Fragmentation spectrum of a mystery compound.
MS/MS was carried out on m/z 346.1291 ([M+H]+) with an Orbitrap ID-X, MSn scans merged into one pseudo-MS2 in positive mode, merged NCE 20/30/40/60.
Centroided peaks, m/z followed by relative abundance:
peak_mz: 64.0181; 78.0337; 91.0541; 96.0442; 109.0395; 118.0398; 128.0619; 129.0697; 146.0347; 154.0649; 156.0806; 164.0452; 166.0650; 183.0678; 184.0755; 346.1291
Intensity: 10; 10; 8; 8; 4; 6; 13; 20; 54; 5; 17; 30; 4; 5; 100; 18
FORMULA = C19H15N5O2
SMILES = O=C(NCc1cccnc1Oc1ccccc1)c1cnn2cccnc12
NAME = N-[(2-PHENOXYPYRIDIN-3-YL)METHYL]PYRAZOLO[1,5-A]PYRIMIDINE-3-CARBOXAMIDE
